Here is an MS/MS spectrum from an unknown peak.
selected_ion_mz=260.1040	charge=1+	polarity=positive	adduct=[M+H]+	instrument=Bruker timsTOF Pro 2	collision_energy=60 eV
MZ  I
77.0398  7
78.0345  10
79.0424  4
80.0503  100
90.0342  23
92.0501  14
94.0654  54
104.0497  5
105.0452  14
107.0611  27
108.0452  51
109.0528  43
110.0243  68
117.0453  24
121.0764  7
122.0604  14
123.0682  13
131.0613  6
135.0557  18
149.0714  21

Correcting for [M+H]+, the parent compound comes out at 260.1040 - 1.0073 = 259.0967 Da.
Entry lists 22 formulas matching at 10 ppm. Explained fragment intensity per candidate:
C10H14FN3O4 -0.4 ppm, 94%
C13H13N3O3 +4.0 ppm, 99%
C7H14N7O2P +8.0 ppm, 100%
Rather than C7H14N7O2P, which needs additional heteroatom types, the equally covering C13H13N3O3 is selected (+4.0 ppm, RDBE 9).
Taking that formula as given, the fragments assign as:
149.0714 C8H9N2O+, loss of C5H5NO2
117.0453 C7H5N2+, loss of C6H9NO3
110.0243 C5H4NO2+, loss of C8H10N2O
109.0528 C6H7NO+, loss of C7H7N2O2
108.0452 C6H6NO+, loss of C7H8N2O2
107.0611 C6H7N2+, loss of C7H7NO3
94.0654 C6H8N+, loss of C7H6N2O3
90.0342 C6H4N+, loss of C7H10N2O3
80.0503 C5H6N+, loss of C8H8N2O3
Fragment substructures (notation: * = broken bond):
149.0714 *N1CCOc2ncc(C)cc21
110.0243 *C(=O)c1cc(C)on1
109.0528 *Oc1ncc(C)cc1*
108.0452 *Oc1ncc(C)cc1*
Identified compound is 5-methyl-3-{7-methyl-1H,2H,3H-pyrido[2,3-b][1,4]oxazine-1-carbonyl}-1,2-oxazole; C13H13N3O3; Cc1cnc2c(c1)N(C(=O)c1cc(C)on1)CCO2
